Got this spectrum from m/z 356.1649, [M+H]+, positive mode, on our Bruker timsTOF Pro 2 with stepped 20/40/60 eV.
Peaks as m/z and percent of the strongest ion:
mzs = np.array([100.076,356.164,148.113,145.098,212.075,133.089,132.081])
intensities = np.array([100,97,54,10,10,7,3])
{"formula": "C16H25N3O4S", "smiles": "CC(NC(=O)CN1CCOCC1)c1ccc(S(=O)(=O)N(C)C)cc1"}
